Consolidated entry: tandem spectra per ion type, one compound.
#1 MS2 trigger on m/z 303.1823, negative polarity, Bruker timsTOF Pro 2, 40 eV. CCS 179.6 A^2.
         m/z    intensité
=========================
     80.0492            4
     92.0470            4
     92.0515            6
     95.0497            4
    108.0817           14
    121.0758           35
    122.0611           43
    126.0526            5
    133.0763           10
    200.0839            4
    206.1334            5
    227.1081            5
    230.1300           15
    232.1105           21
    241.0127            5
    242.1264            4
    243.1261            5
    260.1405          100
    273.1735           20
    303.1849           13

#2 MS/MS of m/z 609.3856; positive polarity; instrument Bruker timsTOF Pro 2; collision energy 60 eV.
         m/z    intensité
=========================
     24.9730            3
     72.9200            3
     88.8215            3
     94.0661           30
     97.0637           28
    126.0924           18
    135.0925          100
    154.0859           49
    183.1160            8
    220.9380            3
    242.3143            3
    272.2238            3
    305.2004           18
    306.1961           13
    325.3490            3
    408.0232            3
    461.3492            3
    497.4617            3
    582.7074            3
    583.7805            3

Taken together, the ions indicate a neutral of 304.1896 from 303.1823 as [M-H]-; 304.1892 from 609.3856 as [2M+H]+.
Formula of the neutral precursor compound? C16H24N4O2
Assign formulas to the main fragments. from the [M-H]- precursor, 273.1735 C15H21N4O-, 260.1405 C14H18N3O2-, 232.1105 C12H14N3O2-, 122.0611 C7H8NO-, 121.0758 C7H9N2-
Predicted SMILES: Cn1nc(C2CC2)cc1CNC(=O)C12CNCC1CCOC2
